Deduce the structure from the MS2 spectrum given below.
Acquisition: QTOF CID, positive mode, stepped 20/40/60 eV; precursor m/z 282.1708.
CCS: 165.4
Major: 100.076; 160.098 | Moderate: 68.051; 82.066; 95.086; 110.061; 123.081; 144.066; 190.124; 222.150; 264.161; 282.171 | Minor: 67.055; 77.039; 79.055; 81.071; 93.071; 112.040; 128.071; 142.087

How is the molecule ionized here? [M+H]+. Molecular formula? C15H23NO4. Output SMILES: COC1CC(CC(=O)O)N(C(=O)CC2=CCCCC2)C1. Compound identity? 2-{1-[2-(cyclohex-1-en-1-yl)acetyl]-4-methoxypyrrolidin-2-yl}acetic acid.
